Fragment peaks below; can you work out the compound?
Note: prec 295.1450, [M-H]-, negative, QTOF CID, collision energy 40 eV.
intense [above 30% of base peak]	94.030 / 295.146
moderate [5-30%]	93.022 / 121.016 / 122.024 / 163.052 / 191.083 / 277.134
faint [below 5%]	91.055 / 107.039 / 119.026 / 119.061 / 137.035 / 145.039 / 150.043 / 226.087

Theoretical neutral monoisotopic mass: 296.1525
Formula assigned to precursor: C18H19N2O2-
Assign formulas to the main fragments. 277.134 C18H17N2O-; 191.083 C10H11N2O2-; 163.052 C8H7N2O2-; 94.030 C5H4NO-; 93.022 C5H3NO-
What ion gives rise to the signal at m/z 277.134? C18H17N2O-
Detected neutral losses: H2O (water) to 277.134
Assigned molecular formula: C18H20N2O2
Q: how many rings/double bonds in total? 10
Which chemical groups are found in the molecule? amide, benzene ring, pyridine, pyrrolidine
Identify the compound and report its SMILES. O=C(c1cccnc1O)N1CCCC1CCc1ccccc1
Compound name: 3-[2-(2-phenylethyl)pyrrolidine-1-carbonyl]pyridin-2-ol
